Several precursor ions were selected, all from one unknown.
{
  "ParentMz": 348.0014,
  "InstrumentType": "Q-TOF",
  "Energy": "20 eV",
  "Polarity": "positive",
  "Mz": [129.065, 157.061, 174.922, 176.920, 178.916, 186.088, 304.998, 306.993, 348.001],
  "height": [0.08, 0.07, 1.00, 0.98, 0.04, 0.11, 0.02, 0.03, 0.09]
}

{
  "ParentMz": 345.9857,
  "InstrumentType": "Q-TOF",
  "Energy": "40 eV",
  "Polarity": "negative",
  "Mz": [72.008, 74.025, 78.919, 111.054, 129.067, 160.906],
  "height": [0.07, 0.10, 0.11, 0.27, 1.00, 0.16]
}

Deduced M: 346.9941 from 348.0014 as [M+H]+; 346.9930 from 345.9857 as [M-H]-.
1. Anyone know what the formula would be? C11H14BrN3O3S
2. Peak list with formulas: from the [M-H]- precursor, 160.906 C4H2BrS-, 129.067 C5H9N2O2-, 111.054 C5H7N2O-, 78.919 Br-, 74.025 C2H4NO2-
3. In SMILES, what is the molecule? C1CN(C(=O)NCc2cc(Br)cs2)CC(C(N)=O)O1
